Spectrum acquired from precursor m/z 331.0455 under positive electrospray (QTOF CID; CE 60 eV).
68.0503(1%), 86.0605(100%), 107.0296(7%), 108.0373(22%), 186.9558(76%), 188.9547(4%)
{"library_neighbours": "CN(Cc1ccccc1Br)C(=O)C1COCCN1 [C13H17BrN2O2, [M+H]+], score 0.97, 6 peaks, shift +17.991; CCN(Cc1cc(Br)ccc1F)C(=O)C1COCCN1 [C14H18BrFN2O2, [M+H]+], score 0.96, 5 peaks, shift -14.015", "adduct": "[M+H]+", "neutral_mass": "330.0379", "formula": "C13H16BrFN2O2", "smiles": "CN(Cc1cc(Br)ccc1F)C(=O)C1COCCN1"}
